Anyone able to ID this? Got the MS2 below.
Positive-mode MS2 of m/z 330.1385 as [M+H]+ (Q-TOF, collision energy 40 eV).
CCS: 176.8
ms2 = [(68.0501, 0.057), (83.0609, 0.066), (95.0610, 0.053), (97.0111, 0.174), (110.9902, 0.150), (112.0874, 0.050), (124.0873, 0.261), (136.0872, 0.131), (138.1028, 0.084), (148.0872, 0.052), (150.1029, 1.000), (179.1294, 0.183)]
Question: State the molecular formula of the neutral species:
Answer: C16H19N5OS
Question: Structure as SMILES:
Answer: CCc1nc2n(n1)CC(NCc1cc(-c3cccs3)on1)CC2
Question: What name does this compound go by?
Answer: 2-ethyl-N-{[5-(thiophen-2-yl)-1,2-oxazol-3-yl]methyl}-5H,6H,7H,8H-[1,2,4]triazolo[1,5-a]pyridin-6-amine
